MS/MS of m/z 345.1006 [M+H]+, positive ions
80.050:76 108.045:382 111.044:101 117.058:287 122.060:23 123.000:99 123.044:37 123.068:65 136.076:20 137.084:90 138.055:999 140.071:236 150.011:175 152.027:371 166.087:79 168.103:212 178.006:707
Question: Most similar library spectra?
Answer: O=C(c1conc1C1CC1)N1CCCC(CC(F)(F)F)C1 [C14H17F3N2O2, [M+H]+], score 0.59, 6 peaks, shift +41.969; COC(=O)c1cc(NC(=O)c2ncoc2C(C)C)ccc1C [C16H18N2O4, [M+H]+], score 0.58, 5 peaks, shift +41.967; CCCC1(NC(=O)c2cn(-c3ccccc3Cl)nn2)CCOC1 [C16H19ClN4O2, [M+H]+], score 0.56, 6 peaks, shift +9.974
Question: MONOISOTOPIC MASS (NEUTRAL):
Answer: 344.0928
Question: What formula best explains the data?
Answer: C18H17ClN2O3
Question: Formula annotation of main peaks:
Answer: 178.006 C9H5ClNO+, 138.055 C7H8NO2+, 108.045 C6H6NO+
Question: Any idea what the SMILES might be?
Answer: CCOc1ccc(NC(=O)c2cc3ccc(Cl)cc3[nH]2)cc1OC
Question: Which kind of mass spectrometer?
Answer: Bruker timsTOF Pro 2
Question: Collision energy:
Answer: 40 eV
Question: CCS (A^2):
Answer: 188.4
